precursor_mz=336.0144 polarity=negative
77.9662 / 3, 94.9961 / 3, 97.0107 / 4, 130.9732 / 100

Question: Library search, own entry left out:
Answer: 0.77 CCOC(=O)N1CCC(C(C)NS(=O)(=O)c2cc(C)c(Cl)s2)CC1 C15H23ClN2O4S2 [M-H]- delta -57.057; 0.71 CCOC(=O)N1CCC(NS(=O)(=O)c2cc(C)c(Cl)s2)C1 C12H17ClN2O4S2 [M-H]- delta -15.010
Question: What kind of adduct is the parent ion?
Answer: [M-H]-
Question: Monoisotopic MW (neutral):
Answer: 337.0209
Question: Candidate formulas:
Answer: C12H16ClNO4S2 (+2.2 ppm), C10H9F6NO3S (+2.8 ppm), C10H7N7O5S (-3.7 ppm), C10H13ClFN5OS2 (-5.1 ppm), C11H13FNO6PS (+9.4 ppm); 101 CHNOPSFCl formulas within 10 ppm
Question: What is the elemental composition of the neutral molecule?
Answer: C12H16ClNO4S2
Question: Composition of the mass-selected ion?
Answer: C12H15ClNO4S2-
Question: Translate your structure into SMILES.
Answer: CCC1C(C(=O)O)CCN1S(=O)(=O)c1cc(C)c(Cl)s1
Question: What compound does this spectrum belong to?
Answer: 1-[(5-chloro-4-methylthiophen-2-yl)sulfonyl]-2-ethylpyrrolidine-3-carboxylic acid
Question: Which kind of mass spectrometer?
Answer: Bruker timsTOF Pro 2
Question: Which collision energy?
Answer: 60 eV
Question: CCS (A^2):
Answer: 176.3
